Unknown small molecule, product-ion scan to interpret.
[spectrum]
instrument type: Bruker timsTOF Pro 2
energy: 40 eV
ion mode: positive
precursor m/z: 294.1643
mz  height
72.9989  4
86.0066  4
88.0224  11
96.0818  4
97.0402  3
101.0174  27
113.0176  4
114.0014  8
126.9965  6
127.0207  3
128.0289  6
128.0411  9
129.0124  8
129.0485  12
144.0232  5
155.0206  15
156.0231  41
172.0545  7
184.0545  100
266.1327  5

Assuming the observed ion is [M+H]+, M is 294.1643 - 1.0073 = 293.1570 Da.
We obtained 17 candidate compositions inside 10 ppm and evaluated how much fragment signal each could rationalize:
C12H24FN3O2S -1.0 ppm, 30%
C15H23N3OS +2.9 ppm, 84%
C14H25ClFNO2 +4.2 ppm, 58%
C13H25FNO3P +4.8 ppm, 37%
Anyone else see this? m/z 101.0174 fits C3H5N2S+ from C15H23N3OS but nothing from C14H25ClFNO2.
Note: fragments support C15H23N3OS best. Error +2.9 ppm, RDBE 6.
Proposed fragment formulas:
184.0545 C7H10N3OS+, loss of C8H14
172.0545 C6H10N3OS+, loss of C9H14
156.0231 C5H6N3OS+, loss of C10H18
129.0485 C5H9N2S+, loss of C10H15NO
129.0124 C4H5N2OS+, loss of C11H19N
128.0411 C5H8N2S+, loss of C10H16NO
126.9965 C4H3N2OS+, loss of C11H21N
114.0014 C4H4NOS+, loss of C11H20N2
101.0174 C3H5N2S+, loss of C12H19NO
Bond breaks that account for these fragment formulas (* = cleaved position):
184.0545 *CN(*)C(=O)c1cnc(NCC)s1
172.0545 *N(*)C(=O)c1cnc(NCC)s1
129.0485 *c1cnc(NCC)s1
129.0124 *Nc1ncc(C(*)=O)s1
The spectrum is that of N-ethyl-5-[1-(propan-2-yl)-2-azaspiro[3.3]heptane-2-carbonyl]-1,3-thiazol-2-amine, C15H23N3OS, SMILES O=C(c1cnc(NCC)s1)N1CC2(CCC2)C1C(C)C.
